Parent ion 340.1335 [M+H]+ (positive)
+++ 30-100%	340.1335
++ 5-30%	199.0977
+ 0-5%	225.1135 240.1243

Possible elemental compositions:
C8H18F5N7S (-0.7 ppm), C16H17N7S (-1.2 ppm), C12H19F6NO3 (-2.0 ppm), C18H18ClN5 (+3.4 ppm), C10H19ClF5N5 (+3.9 ppm); 30 CHNOPSFCl formulas within 5 ppm
Molecular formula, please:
C16H17N7S
Fragment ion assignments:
199.0977 C11H11N4+
Suggested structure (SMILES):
N1(c2ccc(-c3cccnc3)nn2)CCN(c2nc(C)ns2)CC1
MS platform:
Orbitrap ID-X
CE:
20% (normalized)
